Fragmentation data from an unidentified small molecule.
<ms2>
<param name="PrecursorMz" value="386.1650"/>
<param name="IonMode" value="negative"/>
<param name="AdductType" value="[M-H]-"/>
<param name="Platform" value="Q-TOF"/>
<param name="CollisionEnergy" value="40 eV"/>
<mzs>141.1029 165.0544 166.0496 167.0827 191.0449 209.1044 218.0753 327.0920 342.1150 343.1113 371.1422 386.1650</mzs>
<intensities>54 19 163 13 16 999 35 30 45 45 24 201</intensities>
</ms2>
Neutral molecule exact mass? 387.1729
Looking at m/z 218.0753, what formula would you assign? C11H12N3S-
What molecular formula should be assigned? C19H25N5O2S
Present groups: lactam, urea, benzene ring, piperazine
Resolved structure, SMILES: CC(C)C1C(=O)NCCN1C(=O)Nc1nnc(C(C)(C)c2ccccc2)s1
